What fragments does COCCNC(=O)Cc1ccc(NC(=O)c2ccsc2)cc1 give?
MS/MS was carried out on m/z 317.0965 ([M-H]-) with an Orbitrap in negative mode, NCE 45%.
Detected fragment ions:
- +++ over 30%: 82.9958 [C4H3S-],132.0452 [C8H6NO-]
- ++ 5 to 30%: 317.0970 [C16H17N2O3S-],44.9978,41.9982 [CNO-]
